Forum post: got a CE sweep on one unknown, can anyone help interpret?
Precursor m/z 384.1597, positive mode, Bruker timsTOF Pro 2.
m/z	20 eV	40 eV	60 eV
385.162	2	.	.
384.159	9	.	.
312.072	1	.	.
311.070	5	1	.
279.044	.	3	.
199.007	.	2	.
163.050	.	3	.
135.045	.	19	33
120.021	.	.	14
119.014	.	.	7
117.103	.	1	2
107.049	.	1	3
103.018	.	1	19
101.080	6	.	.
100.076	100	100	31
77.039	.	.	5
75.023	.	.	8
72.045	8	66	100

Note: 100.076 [C5H10NO+] is the top peak at low CE, replaced by 72.045 [C3H6NO+] once the energy is high.
What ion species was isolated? [M+H]+
Q: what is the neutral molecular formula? C17H25N3O5S
Enter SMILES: N(CC)(CC)C(=O)N1CCN(S(=O)(=O)c2cccc(C(=O)OC)c2)CC1
Assigned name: methyl 3-{[4-(diethylcarbamoyl)piperazin-1-yl]sulfonyl}benzoate
